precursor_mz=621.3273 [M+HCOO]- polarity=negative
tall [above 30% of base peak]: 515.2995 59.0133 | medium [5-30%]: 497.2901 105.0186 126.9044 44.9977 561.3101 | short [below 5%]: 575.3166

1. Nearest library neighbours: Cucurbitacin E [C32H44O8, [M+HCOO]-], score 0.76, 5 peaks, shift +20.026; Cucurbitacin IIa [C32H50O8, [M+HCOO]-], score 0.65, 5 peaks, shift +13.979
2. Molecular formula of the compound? C32H48O9
3. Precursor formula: C33H49O11-
4. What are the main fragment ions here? 515.2995 C30H43O7-; 497.2901 C30H41O6-; 59.0133 C2H3O2-
5. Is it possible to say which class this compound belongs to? Steroids and steroid derivatives / Steroid lactones
6. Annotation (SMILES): COC1CC(OC2CCC3(C)C(CCC4C3CCC3(C)C(C5=CC(=O)OC5)C(OC(C)=O)CC43O)C2)OC(C)C1O
7. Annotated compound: Oleandrin
8. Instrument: Orbitrap ID-X
9. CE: 15% (normalized)
